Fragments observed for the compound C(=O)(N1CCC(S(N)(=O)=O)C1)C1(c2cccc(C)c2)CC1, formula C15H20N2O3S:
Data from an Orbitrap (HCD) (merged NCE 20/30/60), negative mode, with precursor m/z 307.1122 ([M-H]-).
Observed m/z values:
61.9700 | 43 NOS-
63.9619 | 13 O2S-
78.9728 | 3 HNO2S-
79.9806 | 100 H2NO2S-
307.1122 | 69 C15H19N2O3S-
